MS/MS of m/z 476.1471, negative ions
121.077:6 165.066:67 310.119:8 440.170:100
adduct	[M+Cl]-
formula	C23H22F3N5O
precursor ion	C23H22ClF3N5O-
fragments	440.170 C23H21F3N5O-
neutral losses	ClH (hydrogen chloride) to 440.170
smiles	CN1CCN(c2ccc(-c3cccc(NC(=O)c4ccc(C(F)(F)F)cc4)c3)nn2)CC1
instrument	Orbitrap ID-X
collision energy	NCE 20
